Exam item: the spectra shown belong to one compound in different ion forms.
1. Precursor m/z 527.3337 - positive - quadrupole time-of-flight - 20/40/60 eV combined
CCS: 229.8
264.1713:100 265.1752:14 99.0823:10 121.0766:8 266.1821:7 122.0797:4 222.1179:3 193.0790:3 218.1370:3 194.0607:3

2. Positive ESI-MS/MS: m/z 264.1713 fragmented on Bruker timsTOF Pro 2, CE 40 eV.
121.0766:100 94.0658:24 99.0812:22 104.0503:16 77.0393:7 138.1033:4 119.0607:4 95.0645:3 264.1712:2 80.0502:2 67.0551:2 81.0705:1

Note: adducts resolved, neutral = 263.1632 from 527.3337 as [2M+H]+; 263.1640 from 264.1713 as [M+H]+.
{"formula": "C14H21N3O2", "fragments": "from the [2M+H]+ precursor, 264.1713 C14H22N3O2+, 121.0766 C7H9N2+, 99.0823 C6H11O+", "smiles": "CC1(C(=O)NC2CCc3[nH]cnc3C2)CCCOC1", "name": "3-methyl-N-(4,5,6,7-tetrahydro-1H-1,3-benzodiazol-5-yl)oxane-3-carboxamide"}
